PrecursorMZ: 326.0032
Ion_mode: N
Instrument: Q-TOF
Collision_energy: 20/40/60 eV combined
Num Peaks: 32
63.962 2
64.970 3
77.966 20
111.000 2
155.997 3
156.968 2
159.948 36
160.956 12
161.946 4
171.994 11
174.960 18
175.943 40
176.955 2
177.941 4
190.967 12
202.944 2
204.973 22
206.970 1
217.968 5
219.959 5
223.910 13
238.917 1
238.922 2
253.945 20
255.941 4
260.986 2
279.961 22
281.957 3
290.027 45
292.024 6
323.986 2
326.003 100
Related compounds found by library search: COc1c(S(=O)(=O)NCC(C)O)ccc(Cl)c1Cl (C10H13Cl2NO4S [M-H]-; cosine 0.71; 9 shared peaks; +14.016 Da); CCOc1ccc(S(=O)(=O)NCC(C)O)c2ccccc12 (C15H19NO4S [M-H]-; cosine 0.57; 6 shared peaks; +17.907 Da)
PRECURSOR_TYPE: [M-H]-
Formula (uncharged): C11H15Cl2NO4S
Main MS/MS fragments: 290.027 C11H13ClNO4S-, 279.961 C9H8Cl2NO3S-, 253.945 C7H6Cl2NO3S-, 223.910 C6H2Cl2O3S-, 217.968 C7H5ClNO3S-, 204.973 C7H6ClO3S-, 160.956 C6H3Cl2O-, 77.966 NO2S-
What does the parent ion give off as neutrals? ClH (hydrogen chloride) to 290.027
Substructure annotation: alcohol, methoxy, sulfonamide, benzene ring, aryl chloride
Structural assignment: CCC(CO)NS(=O)(=O)c1ccc(Cl)c(Cl)c1OC
